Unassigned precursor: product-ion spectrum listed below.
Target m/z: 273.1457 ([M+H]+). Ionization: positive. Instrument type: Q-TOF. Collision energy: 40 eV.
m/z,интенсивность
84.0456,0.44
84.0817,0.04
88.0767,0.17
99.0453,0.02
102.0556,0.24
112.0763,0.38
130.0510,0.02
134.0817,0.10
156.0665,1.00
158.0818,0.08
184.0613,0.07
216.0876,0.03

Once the [M+H]+ adduct is accounted for, M = 273.1457 - 1.0073 = 272.1384 Da.
Only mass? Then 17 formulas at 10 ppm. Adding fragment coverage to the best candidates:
C12H20N2O5 +4.4 ppm, 100%
C10H17FN6O2 -4.7 ppm, 96%
C11H21N4O2P -6.6 ppm, 96%
The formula C12H20N2O5 best accounts for the observed fragments, at +4.4 ppm and RDBE 4.
Explained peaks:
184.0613 C8H10NO4+, loss of C4H11NO
158.0818 C7H12NO3+, loss of C5H9NO2
156.0665 C7H10NO3+, loss of C5H11NO2
134.0817 C5H12NO3+, loss of C7H9NO2
112.0763 C6H10NO+, loss of C6H11NO4
102.0556 C4H8NO2+, loss of C8H13NO3
88.0767 C4H10NO+, loss of C8H11NO4
84.0817 C5H10N+, loss of C7H11NO5
84.0456 C4H6NO+, loss of C8H15NO4
Assign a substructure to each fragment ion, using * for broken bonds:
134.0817 *N(CCOC)CC(=O)O
112.0763 *C1CC(=O)N(CC)C1
88.0767 *CN(*)CCOC
Candidate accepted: CCN1CC(C(=O)N(CCOC)CC(=O)O)CC1=O, C12H20N2O5.
